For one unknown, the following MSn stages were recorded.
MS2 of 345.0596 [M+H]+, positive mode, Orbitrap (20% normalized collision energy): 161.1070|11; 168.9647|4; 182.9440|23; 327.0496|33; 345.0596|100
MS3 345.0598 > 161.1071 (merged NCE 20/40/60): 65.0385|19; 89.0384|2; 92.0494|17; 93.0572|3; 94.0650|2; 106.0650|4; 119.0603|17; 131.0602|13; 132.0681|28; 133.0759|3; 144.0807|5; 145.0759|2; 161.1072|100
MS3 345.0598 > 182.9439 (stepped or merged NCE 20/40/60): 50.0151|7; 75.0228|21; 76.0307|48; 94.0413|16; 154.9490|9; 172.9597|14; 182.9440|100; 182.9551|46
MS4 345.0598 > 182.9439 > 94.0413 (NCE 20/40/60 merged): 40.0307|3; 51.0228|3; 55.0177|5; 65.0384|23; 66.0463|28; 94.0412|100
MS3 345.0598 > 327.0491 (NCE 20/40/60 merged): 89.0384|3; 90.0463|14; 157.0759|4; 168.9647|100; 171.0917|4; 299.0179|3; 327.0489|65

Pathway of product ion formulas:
C17H18BrN2O+ -(C7H5BrO)-> C10H13N2+
C17H18BrN2O+ -(C10H14N2)-> C7H4BrO+
C17H18BrN2O+ -(H2O)-> C17H16BrN2+
Elemental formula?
C17H17BrN2O
Report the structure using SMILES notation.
c1(N2CCCC2)ccccc1NC(=O)c1ccccc1Br
Q: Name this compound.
2-bromo-N-(2-pyrrolidin-1-ylphenyl)benzamide
